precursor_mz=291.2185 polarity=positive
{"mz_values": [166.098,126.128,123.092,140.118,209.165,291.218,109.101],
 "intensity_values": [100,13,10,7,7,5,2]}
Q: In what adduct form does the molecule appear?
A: [M+H]+
Q: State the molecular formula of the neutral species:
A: C16H26N4O
Q: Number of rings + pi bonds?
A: 6
Q: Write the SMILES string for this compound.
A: Cc1cnn(CCCNC(=O)NCC(C2CC2)C2CC2)c1
Q: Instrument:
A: Bruker timsTOF Pro 2
Q: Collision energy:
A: 20 eV
Q: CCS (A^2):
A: 177.0
